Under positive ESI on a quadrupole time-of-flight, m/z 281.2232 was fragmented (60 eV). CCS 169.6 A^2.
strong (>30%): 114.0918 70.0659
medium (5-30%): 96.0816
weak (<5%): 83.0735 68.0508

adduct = [M+H]+
fragments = 114.0918 C6H12NO+, 96.0816 C6H10N+, 70.0659 C4H8N+
diagnostic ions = 70.0659 = pyrrolinium (proline/pyrrolidine immonium)
formula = C16H28N2O2
rdbe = 4
groups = amide, alcohol, tertiary amine, pyrrolidine
smiles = C1CCCC1C1CCCN1C(=O)C1CCCN1CCO
name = 2-[(2S)-2-(2-cyclopentylpyrrolidine-1-carbonyl)pyrrolidin-1-yl]ethan-1-ol
